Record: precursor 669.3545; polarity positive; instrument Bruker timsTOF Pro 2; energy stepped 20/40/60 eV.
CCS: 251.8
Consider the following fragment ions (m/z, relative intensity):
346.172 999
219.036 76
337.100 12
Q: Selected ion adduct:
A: [2M+Na]+
Q: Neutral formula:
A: C14H24F3N3O2
Q: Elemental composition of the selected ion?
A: C28H48F6N6NaO4+
Q: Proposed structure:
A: CC(C)C1CCN(C(=O)NCC(=O)N(C)CC(F)(F)F)CC1
